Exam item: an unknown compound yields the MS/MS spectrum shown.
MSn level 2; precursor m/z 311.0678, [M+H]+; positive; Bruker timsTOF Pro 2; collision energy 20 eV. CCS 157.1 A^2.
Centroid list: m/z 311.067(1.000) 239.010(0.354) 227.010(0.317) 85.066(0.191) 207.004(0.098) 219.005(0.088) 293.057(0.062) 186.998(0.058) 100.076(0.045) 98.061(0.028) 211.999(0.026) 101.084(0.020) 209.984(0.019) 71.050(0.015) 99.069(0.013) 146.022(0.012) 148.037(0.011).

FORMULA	C11H13F3N2O3S
GROUPS	sulfonamide; pyridine; trifluoromethyl
SMILES	O=S(=O)(NCC1CCCO1)c1cccnc1C(F)(F)F
